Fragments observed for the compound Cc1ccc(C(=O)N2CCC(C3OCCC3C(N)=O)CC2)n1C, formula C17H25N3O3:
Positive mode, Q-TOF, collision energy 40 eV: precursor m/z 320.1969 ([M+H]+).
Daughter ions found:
94.0649	6	C6H8N+
122.0611	100	C7H8NO+
151.0751	7	C9H11O2+
CCS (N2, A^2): 172.7
